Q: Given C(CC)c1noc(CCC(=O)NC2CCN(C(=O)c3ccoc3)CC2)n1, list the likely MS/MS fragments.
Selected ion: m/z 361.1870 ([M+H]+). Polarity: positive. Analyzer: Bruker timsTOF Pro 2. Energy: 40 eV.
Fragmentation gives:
178.0866 12 C10H12NO2+
139.0868 2 C7H11N2O+
125.0351 5 C5H5N2O2+
124.0397 4 C6H6NO2+
95.0131 100 C5H3O2+
85.0761 7 C4H9N2+
84.0809 4 C5H10N+
